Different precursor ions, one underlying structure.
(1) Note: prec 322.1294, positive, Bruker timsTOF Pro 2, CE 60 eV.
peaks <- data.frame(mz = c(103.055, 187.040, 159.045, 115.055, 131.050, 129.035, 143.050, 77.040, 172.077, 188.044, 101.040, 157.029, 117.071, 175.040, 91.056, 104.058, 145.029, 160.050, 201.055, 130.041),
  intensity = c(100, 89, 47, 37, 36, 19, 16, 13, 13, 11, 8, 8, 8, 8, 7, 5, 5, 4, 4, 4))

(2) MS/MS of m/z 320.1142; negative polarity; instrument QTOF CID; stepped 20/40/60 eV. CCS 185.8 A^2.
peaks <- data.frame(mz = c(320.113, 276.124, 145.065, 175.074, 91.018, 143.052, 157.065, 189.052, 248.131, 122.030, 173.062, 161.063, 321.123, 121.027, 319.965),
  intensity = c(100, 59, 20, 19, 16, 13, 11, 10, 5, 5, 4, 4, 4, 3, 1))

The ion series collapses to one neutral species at 321.1221 from 322.1294 as [M+H]+, 321.1215 from 320.1142 as [M-H]-.
Formula	C16H19NO6
Fragments	from the [M-H]- precursor, 276.124 C15H18NO4-; 248.131 C14H18NO3-; 157.065 C11H9O-; 145.065 C10H9O-; 91.018 C6H3O-
Smiles	COCCN1C(=O)CCC(C(=O)O)C1c1cccc2c1OCO2
Name	2-(1,3-dioxaindan-4-yl)-1-(2-methoxyethyl)-6-oxopiperidine-3-carboxylic acid
